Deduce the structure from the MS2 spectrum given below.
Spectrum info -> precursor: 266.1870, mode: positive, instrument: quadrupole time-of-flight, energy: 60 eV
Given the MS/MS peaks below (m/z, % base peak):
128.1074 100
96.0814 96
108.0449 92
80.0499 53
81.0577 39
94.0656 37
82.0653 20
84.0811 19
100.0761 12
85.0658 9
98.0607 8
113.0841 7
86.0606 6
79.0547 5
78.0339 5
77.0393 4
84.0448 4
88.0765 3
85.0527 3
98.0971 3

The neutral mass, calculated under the [M+H]+ assumption, is 266.1870 - 1.0073 = 265.1797 Da.
Candidates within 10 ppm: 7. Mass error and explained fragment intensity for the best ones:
C7H23N9S 0.0 ppm, 34%
C14H23N3O2 +2.6 ppm, 98%
C7H20FN9O +8.4 ppm, 60%
The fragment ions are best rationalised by C14H23N3O2 (delta +2.6 ppm, RDBE 5).
Here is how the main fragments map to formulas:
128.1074 C7H14NO+, loss of C7H10N2O
108.0449 C6H6NO+, loss of C8H18N2O
100.0761 C5H10NO+, loss of C9H14N2O
96.0814 C6H10N+, loss of C8H14N2O2
94.0656 C6H8N+, loss of C8H16N2O2
84.0811 C5H10N+, loss of C9H14N2O2
82.0653 C5H8N+, loss of C9H16N2O2
81.0577 C5H7N+, loss of C9H17N2O2
80.0499 C5H6N+, loss of C9H18N2O2
Spectrum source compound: COC1CC(CN(C)C(=O)c2[nH]ccc2C)N(C)C1, C14H23N3O2.
